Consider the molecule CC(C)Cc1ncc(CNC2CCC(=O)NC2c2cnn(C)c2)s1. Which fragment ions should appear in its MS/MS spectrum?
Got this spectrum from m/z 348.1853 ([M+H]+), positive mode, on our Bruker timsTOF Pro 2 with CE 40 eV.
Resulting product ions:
mass_to_charge = [95.0607, 98.0060, 112.0219, 136.0871, 142.0690, 150.1030, 154.0693, 177.0901, 178.0978, 190.0977, 236.1222];
height = [8, 15, 100, 7, 20, 9, 24, 11, 10, 4, 10];
